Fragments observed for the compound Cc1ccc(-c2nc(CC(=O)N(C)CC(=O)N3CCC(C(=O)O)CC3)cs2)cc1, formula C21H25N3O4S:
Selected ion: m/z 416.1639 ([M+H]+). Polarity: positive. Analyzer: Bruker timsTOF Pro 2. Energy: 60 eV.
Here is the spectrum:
Ion m/z	int	label
218.046	0.03
216.048	0.40	C12H10NOS+
190.050	0.05	C10H8NO3+
188.054	1.00	C11H10NS+
161.043	0.04
130.087	0.08	C6H12NO2+
118.066	0.26
112.076	0.06	C6H10NO+
84.081	0.02	C5H10N+
70.995	0.15
CCS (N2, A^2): 198.5
